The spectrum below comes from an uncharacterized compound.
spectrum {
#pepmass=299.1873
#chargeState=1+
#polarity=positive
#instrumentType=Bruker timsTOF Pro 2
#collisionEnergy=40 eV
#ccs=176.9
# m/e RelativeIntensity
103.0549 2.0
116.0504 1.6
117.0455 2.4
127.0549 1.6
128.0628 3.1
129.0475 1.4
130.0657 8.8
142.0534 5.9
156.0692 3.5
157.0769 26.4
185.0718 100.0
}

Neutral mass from [M+H]+: 299.1873 - 1.0073 = 298.1800 Da.
Searched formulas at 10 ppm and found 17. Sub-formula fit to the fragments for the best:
C14H23FN4O2 -1.6 ppm, 3%
C17H22N4O +2.2 ppm, 99%
C15H27N2O2P -3.3 ppm, 2%
C9H26N6O3S +4.4 ppm, 64%
C10H19FN10 +7.4 ppm, 17%
The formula C17H22N4O best accounts for the observed fragments, at +2.2 ppm and RDBE 9.
Main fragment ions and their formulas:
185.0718 C11H9N2O+, loss of C6H14N2
157.0769 C10H9N2+, loss of C7H14N2O
156.0692 C10H8N2+, loss of C7H15N2O
142.0534 C9H6N2+, loss of C8H17N2O
130.0657 C9H8N+, loss of C8H15N3O
Substructures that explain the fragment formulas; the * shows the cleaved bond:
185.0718 *C(=O)c1ccc(-n2cc(C)cn2)cc1
157.0769 *c1ccc(-n2cc(C)cn2)cc1
156.0692 *c1ccc(-n2cc(C)cn2)cc1
142.0534 *c1ccc(-n2cc(*)cn2)cc1
Record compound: 2-methyl-1-[4-(4-methyl-1H-pyrazol-1-yl)benzoyl]piperidin-4-amine [C17H22N4O] Cc1cnn(-c2ccc(C(=O)N3CCC(N)CC3C)cc2)c1
Configuration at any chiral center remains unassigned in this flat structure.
